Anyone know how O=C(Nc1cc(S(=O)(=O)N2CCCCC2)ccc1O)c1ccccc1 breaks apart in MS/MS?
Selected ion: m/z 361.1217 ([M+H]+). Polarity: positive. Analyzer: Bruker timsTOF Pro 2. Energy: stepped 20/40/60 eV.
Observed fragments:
77.039 28 / 84.081 13 / 86.097 17 / 105.034 100 / 212.071 4 / 228.066 2 / 276.033 20 / 361.122 34
Collision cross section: 185.9
